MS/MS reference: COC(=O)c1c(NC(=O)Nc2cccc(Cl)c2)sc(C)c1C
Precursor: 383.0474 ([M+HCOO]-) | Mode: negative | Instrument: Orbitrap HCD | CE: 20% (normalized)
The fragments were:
152.0177;21 [C7H6NOS-] 184.0439;100 [C8H10NO2S-] 337.0419;7 [C15H14ClN2O3S-]
